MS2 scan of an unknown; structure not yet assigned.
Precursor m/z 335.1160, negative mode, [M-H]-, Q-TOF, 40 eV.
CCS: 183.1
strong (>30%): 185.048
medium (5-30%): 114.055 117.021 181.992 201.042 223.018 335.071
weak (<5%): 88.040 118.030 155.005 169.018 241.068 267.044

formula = C17H21ClN2O3
name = N-(1-{1-[(2-chlorophenyl)methyl]cyclopropanecarbonyl}azetidin-3-yl)-2-methoxyacetamide
smiles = COCC(=O)NC1CN(C(=O)C2(Cc3ccccc3Cl)CC2)C1
